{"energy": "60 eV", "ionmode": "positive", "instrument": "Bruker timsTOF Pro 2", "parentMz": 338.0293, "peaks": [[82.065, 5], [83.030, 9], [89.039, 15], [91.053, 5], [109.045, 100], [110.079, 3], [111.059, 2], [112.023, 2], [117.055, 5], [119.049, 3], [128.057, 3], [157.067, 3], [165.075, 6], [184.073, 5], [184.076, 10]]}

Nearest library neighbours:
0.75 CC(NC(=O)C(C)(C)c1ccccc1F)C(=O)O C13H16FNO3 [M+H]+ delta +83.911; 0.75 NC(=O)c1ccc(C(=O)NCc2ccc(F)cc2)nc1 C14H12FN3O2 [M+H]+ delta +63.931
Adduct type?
[M+Na]+
Which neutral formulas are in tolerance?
C13H14FNO3S2 (+0.5 ppm), C9H10F4N3O3P (+1.6 ppm), C8H16Cl2N5O2P (-5.7 ppm), C9H10FN7OS2 (+9.0 ppm); 68 CHNOPSFCl formulas within 10 ppm
So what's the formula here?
C13H14FNO3S2
Signature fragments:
109.045 = fluorobenzyl, 91.053 = benzyl/tropylium
Detected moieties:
sulfone; methoxy; benzene ring; thiazole; aryl fluoride
Identify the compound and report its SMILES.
COc1ccc(F)cc1CS(=O)(=O)Cc1csc(C)n1
